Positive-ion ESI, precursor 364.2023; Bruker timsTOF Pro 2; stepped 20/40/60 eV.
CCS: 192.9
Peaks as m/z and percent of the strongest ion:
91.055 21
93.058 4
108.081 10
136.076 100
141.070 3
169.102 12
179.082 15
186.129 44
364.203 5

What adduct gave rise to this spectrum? [M+H]+
Molecular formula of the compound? C22H25N3O2
Which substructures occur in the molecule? urea; benzene ring; pyridine; pyrrolidine
Predicted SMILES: c1c(C)[nH]c(=O)c(CNC(=O)N2C3C=C(c4ccccc4)CC2CC3)c1C
